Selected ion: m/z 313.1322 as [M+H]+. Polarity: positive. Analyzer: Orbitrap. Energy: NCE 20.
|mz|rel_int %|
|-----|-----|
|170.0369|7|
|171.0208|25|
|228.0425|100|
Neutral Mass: 312.1241
Formula: C15H21ClN2O3
Name: 2-{2-chloro-4-[(cyclopentylamino)methyl]-6-methoxyphenoxy}acetamide
Smiles: NC(=O)COc1c(Cl)cc(CNC2CCCC2)cc1OC
